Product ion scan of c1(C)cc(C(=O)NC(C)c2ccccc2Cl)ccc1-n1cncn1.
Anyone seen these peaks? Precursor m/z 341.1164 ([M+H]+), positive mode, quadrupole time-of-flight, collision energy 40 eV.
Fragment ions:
203.094 <100>(C10H11N4O+) 133.075 <46> 159.081 <30> 341.119 <29>(C18H18ClN4O+) 160.088 <26>
154.042 <13>(C8H9ClN+) 204.089 <10> 103.057 <9>(C8H7+) 179.088 <8> 176.080 <4>
Ion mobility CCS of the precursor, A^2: 196.2
